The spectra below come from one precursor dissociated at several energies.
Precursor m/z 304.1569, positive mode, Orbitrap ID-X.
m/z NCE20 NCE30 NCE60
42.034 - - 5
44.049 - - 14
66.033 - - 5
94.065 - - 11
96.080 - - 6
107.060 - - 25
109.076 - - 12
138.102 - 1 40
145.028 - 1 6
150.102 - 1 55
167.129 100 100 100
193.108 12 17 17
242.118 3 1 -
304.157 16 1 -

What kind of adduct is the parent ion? [M+H]+. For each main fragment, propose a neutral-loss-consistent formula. 193.108 C9H13N4O+; 167.129 C8H15N4+; 150.102 C8H12N3+; 138.102 C7H12N3+; 109.076 C6H9N2+; 107.060 C6H7N2+; 94.065 C6H8N+; 44.049 C2H6N+. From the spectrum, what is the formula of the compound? C15H18FN5O. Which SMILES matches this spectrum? Cc1cc(N(C)C)nc(CNC(=O)Nc2ccccc2F)n1.
